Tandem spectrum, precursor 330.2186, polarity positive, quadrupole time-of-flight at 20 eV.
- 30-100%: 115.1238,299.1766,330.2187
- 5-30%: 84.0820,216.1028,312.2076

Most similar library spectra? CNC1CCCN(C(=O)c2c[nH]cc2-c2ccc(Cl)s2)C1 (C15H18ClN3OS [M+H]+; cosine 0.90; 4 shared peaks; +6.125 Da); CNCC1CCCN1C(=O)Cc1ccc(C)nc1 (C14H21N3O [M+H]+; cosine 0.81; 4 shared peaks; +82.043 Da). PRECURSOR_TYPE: [M+H]+. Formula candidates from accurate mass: C19H27N3O2 (+3.0 ppm), C13H29F2N3O4 (-3.9 ppm), C16H31ClF3N (+4.9 ppm); 19 CHNOPSFCl formulas within 10 ppm. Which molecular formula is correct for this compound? C19H27N3O2. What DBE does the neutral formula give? 8. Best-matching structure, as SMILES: CNCC1CCCN1C(=O)C1CCN(c2ccc(C)c(C)c2)C1=O.
